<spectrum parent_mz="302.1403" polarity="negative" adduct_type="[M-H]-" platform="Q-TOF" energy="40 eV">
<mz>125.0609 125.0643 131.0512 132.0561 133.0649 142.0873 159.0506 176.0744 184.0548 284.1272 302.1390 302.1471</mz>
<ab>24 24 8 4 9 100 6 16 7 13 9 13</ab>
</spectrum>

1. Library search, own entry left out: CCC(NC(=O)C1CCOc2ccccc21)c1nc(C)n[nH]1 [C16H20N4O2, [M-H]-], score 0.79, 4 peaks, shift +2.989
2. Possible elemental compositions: C17H21NO4 (+1.7 ppm), C12H22ClN5O2 (+4.5 ppm), C12H21F4NO3 (+6.0 ppm), C10H18FN7O3 (+6.8 ppm); 23 CHNOPSFCl formulas within 10 ppm
3. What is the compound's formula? C17H21NO4
4. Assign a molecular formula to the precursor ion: C17H20NO4-
5. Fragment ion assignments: 284.1272 C17H18NO3-; 184.0548 C12H8O2-; 142.0873 C7H12NO2-; 133.0649 C9H9O-; 132.0561 C9H8O-; 131.0512 C9H7O-; 125.0609 C7H9O2-
6. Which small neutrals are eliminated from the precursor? H2O (water) to 284.1272
7. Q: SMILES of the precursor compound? C1CC(C(=O)O)CCC1NC(=O)Cc1ccc2c(c1)CCO2
